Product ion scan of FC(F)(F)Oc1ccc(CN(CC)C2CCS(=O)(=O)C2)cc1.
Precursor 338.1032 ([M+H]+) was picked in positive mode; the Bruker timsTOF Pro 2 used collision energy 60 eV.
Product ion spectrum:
68.9957|14 [CF3+]
83.0299|10
109.0455|64
127.0360|3
175.0375|100 [C8H6F3O+]
